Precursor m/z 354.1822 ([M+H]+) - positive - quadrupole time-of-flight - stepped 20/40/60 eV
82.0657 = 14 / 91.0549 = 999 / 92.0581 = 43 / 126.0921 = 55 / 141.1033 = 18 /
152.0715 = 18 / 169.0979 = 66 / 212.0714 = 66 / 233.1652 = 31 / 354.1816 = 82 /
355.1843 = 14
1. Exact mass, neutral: 353.1739
2. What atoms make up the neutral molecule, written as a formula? C20H23N3O3
3. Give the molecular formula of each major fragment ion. 212.0714 C13H10NO2+; 169.0979 C8H13N2O2+; 91.0549 C7H7+
4. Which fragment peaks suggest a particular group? 91.0549 = benzyl/tropylium
5. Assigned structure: NC(=O)CC1CCN(C(=O)c2ccc(OCc3ccccc3)nc2)CC1
